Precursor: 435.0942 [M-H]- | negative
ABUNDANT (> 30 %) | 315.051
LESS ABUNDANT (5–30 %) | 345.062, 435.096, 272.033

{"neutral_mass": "436.1006", "formula": "C20H20O11", "fragments": "345.062 C17H13O8-, 315.051 C16H11O7-, 272.033 C14H8O6-", "class": "Organoheterocyclic compounds > Benzopyrans", "groups": "phenol, alcohol, methoxy, benzene ring", "name": "7-O-Methylmangiferin", "smiles": "c1(O)cc2oc3cc(O)c(OC)cc3c(=O)c2c(O)c1C1OC(CO)C(O)C(O)C1O", "main_family": "Polygalaceae", "instrument": "Orbitrap ID-X", "collision_energy": "30% (normalized)"}
